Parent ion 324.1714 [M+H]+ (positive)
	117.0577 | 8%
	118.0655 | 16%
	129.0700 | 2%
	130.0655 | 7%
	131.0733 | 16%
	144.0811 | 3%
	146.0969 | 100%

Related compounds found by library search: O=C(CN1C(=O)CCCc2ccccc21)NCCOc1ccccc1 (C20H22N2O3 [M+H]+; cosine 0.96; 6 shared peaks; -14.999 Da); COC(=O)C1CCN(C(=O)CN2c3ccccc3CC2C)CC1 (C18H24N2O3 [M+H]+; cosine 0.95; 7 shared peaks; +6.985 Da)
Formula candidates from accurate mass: C12H21N9S (+0.2 ppm), C16H22FN3O3 (-1.2 ppm), C19H21N3O2 (+2.3 ppm), C14H22ClN7 (+5.0 ppm), C14H27FNO4P (-6.3 ppm); 28 CHNOPSFCl formulas within 10 ppm
Formula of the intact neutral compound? C19H21N3O2
Note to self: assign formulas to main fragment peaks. 146.0969 C10H12N+, 131.0733 C9H9N+, 130.0655 C9H8N+, 118.0655 C8H8N+, 117.0577 C8H7N+
Give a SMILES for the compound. c1(C(=O)NC)cccc(NC(=O)CN2c3ccccc3CC2C)c1
Which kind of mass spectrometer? Bruker timsTOF Pro 2
CE: 40 eV
Collision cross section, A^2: 180.7
